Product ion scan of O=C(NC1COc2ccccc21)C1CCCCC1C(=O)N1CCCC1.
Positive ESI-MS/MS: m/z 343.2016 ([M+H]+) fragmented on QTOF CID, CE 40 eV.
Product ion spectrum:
**dominant (above 30% of base peak)** 180.139 / 208.134
**intermediate (5-30%)** 91.055 / 98.060 / 119.050 / 126.092 / 154.087
